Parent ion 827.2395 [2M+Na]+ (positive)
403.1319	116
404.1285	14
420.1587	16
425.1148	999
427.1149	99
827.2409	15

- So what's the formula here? C20H22N2O5S
- Which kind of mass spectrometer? Bruker timsTOF Pro 2
- Collision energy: 20 eV
- CCS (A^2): 271.1
